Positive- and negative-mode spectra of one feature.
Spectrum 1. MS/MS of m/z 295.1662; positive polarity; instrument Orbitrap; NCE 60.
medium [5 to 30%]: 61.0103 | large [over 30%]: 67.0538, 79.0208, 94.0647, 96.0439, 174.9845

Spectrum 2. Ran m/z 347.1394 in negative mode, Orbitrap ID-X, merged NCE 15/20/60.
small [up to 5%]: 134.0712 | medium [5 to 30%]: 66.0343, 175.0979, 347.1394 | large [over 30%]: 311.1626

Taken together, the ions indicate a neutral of 312.1695 from 295.1662 as [M+H-H2O]+, 312.1700 from 347.1394 as [M+Cl]-.
What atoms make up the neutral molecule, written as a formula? C16H20N6O. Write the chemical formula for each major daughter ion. from the [M+Cl]- precursor, 311.1626 C16H19N6O-; 66.0343 C4H4N-. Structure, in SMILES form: Cc1nn(C)c(C)c1-c1cc(C(=O)NCCn2cccc2)[nH]n1.
